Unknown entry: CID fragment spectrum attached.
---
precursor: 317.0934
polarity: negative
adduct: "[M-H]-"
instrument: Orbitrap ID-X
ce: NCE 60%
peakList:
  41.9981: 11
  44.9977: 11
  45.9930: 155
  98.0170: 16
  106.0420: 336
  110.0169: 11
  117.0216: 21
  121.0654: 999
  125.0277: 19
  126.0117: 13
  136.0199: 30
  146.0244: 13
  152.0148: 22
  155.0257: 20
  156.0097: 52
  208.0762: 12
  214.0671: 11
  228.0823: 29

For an [M-H]- ion, the uncharged species has mass 317.0934 + 1.0073 = 318.1007 Da.
There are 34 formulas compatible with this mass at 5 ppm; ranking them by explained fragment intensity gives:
C11H16ClFN6O2 -0.2 ppm, 100%
C10H16FN6O3P +0.4 ppm, 100%
C9H12F2N8O3 +2.0 ppm, 100%
C16H15FN2O4 -2.9 ppm, 100%
C11H18N4O5S +2.8 ppm, 98%
Fragment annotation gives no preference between C16H15FN2O4 and C9H12F2N8O3; C16H15FN2O4 is the formula (-2.9 ppm, RDBE 10).
Main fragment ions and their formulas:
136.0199 C7H3FNO-, loss of C9H11NO3
121.0654 C8H9O-, loss of C8H5FN2O3
106.0420 C7H6O-, loss of C9H8FN2O3
45.9930 NO2-, loss of C16H14FNO2
Cleaved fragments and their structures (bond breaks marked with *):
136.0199 *C(=O)Nc1ccc(F)c(*)c1
121.0654 *Oc1ccc(CC)cc1
Structure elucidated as N(C(=O)COc1ccc(CC)cc1)c1ccc(F)c([N+](=O)[O-])c1; its formula is C16H15FN2O4.
